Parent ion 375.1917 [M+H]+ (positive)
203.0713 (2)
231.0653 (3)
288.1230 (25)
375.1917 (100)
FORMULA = C20H26N2O5
FRAGMENTS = 288.1230 C16H18NO4+, 231.0653 C13H11O4+
NEUTRAL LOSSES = C4H9NO (morpholine) to 288.1230
RDBE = 9
SMILES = Cc1c(CC(=O)NCCCN2CCOCC2)c(=O)oc2c(C)c(O)ccc12
INSTRUMENT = Orbitrap ID-X
COLLISION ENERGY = 20% (normalized)
